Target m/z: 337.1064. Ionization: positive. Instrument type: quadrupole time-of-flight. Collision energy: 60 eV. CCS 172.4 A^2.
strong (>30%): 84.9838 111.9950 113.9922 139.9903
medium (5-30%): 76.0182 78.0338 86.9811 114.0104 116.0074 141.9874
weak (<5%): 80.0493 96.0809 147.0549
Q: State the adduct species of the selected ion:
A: [M+H]+
Q: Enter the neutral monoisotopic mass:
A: 336.0989
Q: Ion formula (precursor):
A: C15H18ClN4O3+
Q: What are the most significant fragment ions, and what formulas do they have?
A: 139.9903 C6H3ClNO+; 114.0104 C5H5ClN+; 111.9950 C5H3ClN+; 78.0338 C5H4N+; 76.0182 C5H2N+
Q: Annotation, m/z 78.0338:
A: C5H4N+
Q: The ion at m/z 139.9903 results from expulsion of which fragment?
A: C9H15N3O2
Q: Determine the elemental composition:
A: C15H17ClN4O3
Q: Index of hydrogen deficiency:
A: 9
Q: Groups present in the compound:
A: amide, alcohol, pyridine, piperidine, aryl chloride
Q: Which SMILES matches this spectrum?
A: Cc1noc(CC2(O)CCCN(C(=O)c3ccncc3Cl)C2)n1
